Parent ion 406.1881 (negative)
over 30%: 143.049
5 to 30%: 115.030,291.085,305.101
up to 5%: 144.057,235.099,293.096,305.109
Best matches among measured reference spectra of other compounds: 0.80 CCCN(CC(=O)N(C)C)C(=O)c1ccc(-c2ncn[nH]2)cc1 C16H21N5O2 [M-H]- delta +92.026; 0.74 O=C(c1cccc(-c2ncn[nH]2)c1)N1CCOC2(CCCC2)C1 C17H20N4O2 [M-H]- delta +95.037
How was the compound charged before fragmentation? [M-H]-
Neutral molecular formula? C22H25N5O3
Translate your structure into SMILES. O=C(NCc1cccc(OCCN2CCOCC2)c1)c1ccc(-c2ncn[nH]2)cc1
Instrument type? Bruker timsTOF Pro 2
Energy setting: 60 eV
Collision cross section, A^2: 206.3
